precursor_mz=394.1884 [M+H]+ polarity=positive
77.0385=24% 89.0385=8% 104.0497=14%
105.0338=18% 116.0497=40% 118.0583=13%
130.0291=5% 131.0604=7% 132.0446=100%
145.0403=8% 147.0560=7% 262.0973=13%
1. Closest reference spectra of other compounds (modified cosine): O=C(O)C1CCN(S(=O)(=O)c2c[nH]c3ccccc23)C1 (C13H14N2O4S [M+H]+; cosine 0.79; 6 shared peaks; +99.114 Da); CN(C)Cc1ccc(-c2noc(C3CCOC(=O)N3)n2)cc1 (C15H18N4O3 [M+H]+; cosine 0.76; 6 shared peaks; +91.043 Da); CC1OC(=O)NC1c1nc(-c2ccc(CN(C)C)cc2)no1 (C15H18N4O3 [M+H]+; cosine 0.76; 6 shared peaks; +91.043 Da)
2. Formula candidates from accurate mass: C21H23N5O3 (+2.6 ppm), C21H26ClF2N3 (+7.1 ppm), C13H30ClF2N5O2S (+8.8 ppm), C18H33Cl2N3S (+9.9 ppm); 80 CHNOPSFCl formulas within 10 ppm
3. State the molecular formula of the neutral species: C21H23N5O3
4. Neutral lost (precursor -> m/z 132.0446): C13H18N4O2
5. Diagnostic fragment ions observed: 105.0338 = benzoyl, 77.0385 = phenyl
6. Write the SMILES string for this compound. n1c(-c2cccc(CN3CCOCC3)c2)noc1CNc1ccccc1C(N)=O
7. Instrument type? Bruker timsTOF Pro 2
8. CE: 60 eV
9. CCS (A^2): 187.1
